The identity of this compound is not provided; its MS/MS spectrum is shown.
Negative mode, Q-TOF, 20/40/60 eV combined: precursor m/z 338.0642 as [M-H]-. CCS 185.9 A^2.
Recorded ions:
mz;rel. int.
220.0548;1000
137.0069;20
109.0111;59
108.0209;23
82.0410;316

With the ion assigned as [M-H]-, the free molecule has mass 338.0642 + 1.0073 = 339.0715.
We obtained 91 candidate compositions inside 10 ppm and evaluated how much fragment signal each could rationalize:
C14H17N3O3S2 +1.0 ppm, 100%
C19H11F2NO3 +2.3 ppm, 100%
C9H9F4N7O3 +3.5 ppm, 100%
C15H10FN7S +3.6 ppm, 100%
Both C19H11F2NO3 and C14H17N3O3S2 rationalize the MS/MS pattern to the same extent, and the correct formula is C14H17N3O3S2 (+1.0 ppm, RDBE 8).
Diagnostic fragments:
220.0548 C10H10N3OS-, loss of C4H6O2S
109.0111 C6H5S-, loss of C8H11N3O3S
82.0410 C3H4N3-, loss of C11H12O3S2
Assigned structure O=C(CCc1ccsc1)Nc1ccnn1C1CCS(=O)(=O)C1; molecular formula C14H17N3O3S2.
